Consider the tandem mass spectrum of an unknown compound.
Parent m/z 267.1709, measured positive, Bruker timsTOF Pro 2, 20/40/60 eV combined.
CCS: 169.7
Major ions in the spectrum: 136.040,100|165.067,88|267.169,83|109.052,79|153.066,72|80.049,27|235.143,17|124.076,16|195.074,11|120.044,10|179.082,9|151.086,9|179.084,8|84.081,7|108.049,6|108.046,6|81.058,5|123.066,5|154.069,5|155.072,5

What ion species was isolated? [M+H]+. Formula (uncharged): C14H22N2O3. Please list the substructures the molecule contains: amide, methoxy, pyridine. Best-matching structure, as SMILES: COC(CNC(=O)c1ccn(C)c(=O)c1)C(C)(C)C.
